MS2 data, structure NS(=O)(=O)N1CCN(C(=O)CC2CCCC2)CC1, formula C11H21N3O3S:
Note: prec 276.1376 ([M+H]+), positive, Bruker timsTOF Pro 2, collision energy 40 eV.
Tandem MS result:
peak_list <- data.frame(peak_mz = c(83.0860, 85.0766, 87.0920, 111.0810, 149.0384),
  I = c(51, 5, 100, 3, 12),
  annotation = c("C6H11+", "C4H9N2+", "C4H11N2+", "C7H11O+", "C4H9N2O2S+"))
CCS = 162.3
